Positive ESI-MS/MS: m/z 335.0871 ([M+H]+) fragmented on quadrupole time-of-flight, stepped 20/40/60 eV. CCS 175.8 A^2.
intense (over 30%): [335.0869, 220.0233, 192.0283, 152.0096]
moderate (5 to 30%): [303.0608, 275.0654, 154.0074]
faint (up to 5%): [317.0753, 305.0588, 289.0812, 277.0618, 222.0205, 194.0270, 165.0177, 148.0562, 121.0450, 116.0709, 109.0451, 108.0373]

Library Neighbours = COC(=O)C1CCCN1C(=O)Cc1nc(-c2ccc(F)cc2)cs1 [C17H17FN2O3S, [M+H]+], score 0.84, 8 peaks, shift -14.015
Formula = C16H15FN2O3S
Fragments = 303.0608 C15H12FN2O2S+, 275.0654 C14H12FN2OS+, 220.0233 C11H7FNOS+, 192.0283 C10H7FNS+, 109.0451 C7H6F+
Rdbe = 10
Smiles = COC(=O)C1(NC(=O)Cc2nc(-c3ccc(F)cc3)cs2)CC1
